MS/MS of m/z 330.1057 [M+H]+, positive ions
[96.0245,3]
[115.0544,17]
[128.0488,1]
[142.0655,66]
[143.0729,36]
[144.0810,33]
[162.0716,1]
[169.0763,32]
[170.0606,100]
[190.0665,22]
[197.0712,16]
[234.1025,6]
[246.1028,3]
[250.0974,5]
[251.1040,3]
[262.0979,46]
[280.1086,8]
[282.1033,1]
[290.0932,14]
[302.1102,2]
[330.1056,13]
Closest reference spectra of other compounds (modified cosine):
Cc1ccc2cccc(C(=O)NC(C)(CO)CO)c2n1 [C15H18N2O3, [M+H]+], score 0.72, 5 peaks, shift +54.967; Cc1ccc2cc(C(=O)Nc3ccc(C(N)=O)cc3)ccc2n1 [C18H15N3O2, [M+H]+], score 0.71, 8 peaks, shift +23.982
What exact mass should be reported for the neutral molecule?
329.0976
MolecularFormula:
C17H13F2N3O2
What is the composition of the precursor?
C17H14F2N3O2+
Give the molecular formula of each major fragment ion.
262.0979 C16H12N3O+, 143.0729 C10H9N+, 142.0655 C10H8N+
Proposed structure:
Cc1ccc2cc(C(=O)Nc3ncccc3OC(F)F)ccc2n1
Q: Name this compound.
N-[3-(difluoromethoxy)pyridin-2-yl]-2-methylquinoline-6-carboxamide
Instrument:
Bruker timsTOF Pro 2
Collision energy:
40 eV
Collision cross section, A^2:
175.5
